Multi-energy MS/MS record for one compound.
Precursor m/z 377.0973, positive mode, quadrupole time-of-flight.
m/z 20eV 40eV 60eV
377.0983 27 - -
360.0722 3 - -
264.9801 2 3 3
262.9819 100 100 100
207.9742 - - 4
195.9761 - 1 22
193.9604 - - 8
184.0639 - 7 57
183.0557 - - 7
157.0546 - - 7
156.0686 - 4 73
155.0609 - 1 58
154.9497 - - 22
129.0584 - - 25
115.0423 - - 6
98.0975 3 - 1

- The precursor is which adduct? [M+H]+
- Fragmentation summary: 262.9819 C11H8BrN2O+, 184.0639 C11H8N2O+, 156.0686 C10H8N2+, 155.0609 C10H7N2+, 154.9497 C6H4Br+
- Which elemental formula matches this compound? C17H21BrN4O
- Structural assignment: Cc1c(C(=O)N2CCC(N)CC2C)cnn1-c1cccc(Br)c1
- Substance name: 1-[1-(3-bromophenyl)-5-methyl-1H-pyrazole-4-carbonyl]-2-methylpiperidin-4-amine
